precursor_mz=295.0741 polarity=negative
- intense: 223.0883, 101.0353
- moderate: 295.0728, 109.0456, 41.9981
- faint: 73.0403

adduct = [M+Cl]-
formula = C15H16O4
class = 1,4-dioxanes
np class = Terpenoids > Sesquiterpenoids
smiles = CC1=CCCC23OC2C(OC3=O)c2c(C)coc2C1
name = Linderane
instrument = Orbitrap ID-X
collision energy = merged NCE 15/20/60
